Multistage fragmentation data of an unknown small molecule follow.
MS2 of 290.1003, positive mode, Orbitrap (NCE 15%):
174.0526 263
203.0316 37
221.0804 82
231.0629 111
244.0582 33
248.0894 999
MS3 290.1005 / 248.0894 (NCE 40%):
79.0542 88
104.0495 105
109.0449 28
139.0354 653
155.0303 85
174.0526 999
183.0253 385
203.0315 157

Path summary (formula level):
C13H15F3NO3+, minus C2H2O gives C11H13F3NO2+
adduct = [M+H]+
formula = C13H14F3NO3
smiles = CCOC(=O)C(NC(C)=O)(c1ccccc1)C(F)(F)F
